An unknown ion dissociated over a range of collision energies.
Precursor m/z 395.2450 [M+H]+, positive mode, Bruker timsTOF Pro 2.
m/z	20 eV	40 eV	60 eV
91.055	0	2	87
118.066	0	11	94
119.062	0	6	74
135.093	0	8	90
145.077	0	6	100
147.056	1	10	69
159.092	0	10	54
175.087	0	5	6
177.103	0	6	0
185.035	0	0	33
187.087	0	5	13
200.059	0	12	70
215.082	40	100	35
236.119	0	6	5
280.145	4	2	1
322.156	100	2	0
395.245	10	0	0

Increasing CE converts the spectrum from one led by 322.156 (C19H20N3O2+) to one led by 145.077 (C9H9N2+).
1. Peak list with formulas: 322.156 C19H20N3O2+; 215.082 C12H11N2O2+; 200.059 C11H8N2O2+; 187.087 C11H11N2O+; 185.035 C10H5N2O2+; 159.092 C10H11N2+; 147.056 C8H7N2O+; 145.077 C9H9N2+
2. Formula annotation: C23H30N4O2
3. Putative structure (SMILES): CCN(CC)Cc1ccccc1NCC(=O)N1c2ccccc2NC(=O)CC1C
